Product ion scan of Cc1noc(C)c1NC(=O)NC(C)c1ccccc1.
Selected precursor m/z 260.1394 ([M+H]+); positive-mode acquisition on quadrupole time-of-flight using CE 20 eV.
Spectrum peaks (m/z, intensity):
[72.045,8%] | [86.060,6%] | [96.045,12%] | [103.055,3%] | [105.070,100%] | [113.072,22%] | [115.051,3%] | [156.078,19%] | [260.141,3%].
CCS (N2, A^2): 159.2
